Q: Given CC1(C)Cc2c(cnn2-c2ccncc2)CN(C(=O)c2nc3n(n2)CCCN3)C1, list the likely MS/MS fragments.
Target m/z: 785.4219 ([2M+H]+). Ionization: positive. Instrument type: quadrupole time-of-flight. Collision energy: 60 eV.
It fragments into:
151.062|2.0, 172.087|29.0, 222.135|4.7, 226.135|3.9, 393.216|100.0
Collision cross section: 265.6
